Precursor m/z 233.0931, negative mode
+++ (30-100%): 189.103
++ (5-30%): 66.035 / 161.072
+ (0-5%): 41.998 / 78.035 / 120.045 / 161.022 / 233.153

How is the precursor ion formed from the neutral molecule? [M-H]-
Neutral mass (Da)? 234.1004
Formula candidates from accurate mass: C12H14N2O3 (-0.3 ppm), C10H16F2N2S (+0.6 ppm), C7H15ClN6O (+3.4 ppm), C6H15N6O2P (+4.1 ppm)
Which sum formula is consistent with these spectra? C12H14N2O3
Major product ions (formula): 189.103 C11H13N2O-, 161.072 C9H9N2O-, 66.035 C4H4N-
Structure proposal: CC1(NC(=O)c2cccc(C(=O)O)n2)CCC1
Instrument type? Orbitrap ID-X
Which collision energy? NCE 30
